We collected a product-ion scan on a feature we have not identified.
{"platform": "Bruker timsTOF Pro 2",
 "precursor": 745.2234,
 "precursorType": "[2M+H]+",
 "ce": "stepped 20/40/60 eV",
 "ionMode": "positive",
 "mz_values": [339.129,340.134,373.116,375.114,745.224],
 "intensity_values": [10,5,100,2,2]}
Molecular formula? C18H20N4OS2. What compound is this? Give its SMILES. C1CC(C)Cc2sc3nc(SCc4ccn(C)c(=O)c4)nc(N)c3c21.
